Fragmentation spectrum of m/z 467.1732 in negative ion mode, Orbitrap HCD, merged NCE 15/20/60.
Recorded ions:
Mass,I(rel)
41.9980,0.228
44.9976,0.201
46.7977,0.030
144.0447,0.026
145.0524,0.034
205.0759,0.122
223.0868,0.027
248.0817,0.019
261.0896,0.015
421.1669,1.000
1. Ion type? [M+HCOO]-
2. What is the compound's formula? C26H22N4O2
3. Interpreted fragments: 421.1669 C26H21N4O2-, 41.9980 CNO-
4. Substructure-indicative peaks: 41.9980 = cyanate
5. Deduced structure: COc1ccc2[nH]cc(CCNC(=O)c3cc(-c4ccccn4)nc4ccccc34)c2c1
6. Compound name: N-[2-(5-METHOXY-1H-INDOL-3-YL)ETHYL]-2-(PYRIDIN-2-YL)QUINOLINE-4-CARBOXAMIDE
